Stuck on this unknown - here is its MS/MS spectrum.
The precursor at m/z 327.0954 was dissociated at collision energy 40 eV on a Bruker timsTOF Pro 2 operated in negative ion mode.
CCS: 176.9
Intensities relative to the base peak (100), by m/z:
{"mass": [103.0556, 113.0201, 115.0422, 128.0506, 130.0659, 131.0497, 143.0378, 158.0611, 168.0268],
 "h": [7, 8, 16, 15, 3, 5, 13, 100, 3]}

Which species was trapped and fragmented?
[M-H]-
What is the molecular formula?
C18H14F2N2O2
Report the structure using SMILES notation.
Cn1c(C(=O)NCc2ccc(F)c(F)c2)cc2ccccc2c1=O
